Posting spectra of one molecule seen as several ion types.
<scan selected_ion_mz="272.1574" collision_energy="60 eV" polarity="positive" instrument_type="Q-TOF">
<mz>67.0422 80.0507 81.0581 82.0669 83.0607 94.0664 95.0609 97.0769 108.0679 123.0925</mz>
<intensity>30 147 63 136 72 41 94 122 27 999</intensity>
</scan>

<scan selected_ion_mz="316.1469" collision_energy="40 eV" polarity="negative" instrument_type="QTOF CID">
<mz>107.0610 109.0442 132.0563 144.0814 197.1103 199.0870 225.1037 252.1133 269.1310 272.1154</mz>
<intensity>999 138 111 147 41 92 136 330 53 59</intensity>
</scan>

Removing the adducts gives 271.1501 from 272.1574 as [M+H]+; 271.1487 from 316.1469 as [M+HCOO]-.
Q: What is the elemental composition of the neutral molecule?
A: C13H19F2N3O
Q: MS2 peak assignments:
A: from the [M+H]+ precursor, 97.0769 C5H9N2+; 95.0609 C5H7N2+; 83.0607 C4H7N2+; 82.0669 C5H8N+; 81.0581 C5H7N+
Q: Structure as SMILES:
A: Cc1cc(C)n(C(C)C(=O)N(CC(F)F)C2CC2)n1
